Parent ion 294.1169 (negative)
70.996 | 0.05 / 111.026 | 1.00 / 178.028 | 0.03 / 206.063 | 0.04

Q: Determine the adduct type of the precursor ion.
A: [M-H]-
Q: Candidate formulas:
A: C15H21NO3S (-0.1 ppm), C13H15F2N5O (-1.0 ppm), C8H21N7OS2 (-2.5 ppm), C11H17N7OS (+9.0 ppm), C14H24Cl2FN (-9.5 ppm); 23 CHNOPSFCl formulas within 10 ppm
Q: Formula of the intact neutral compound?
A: C15H21NO3S
Q: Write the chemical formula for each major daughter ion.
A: 206.063 C11H12NOS-; 111.026 C6H7S-
Q: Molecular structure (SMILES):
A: Cc1scc(C(=O)N2CCCC(CCC(=O)O)C2)c1C
Q: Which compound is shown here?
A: 3-[1-(4,5-dimethylthiophene-3-carbonyl)piperidin-3-yl]propanoic acid
Q: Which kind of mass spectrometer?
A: Bruker timsTOF Pro 2
Q: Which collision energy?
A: 60 eV
Q: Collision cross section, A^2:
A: 191.6
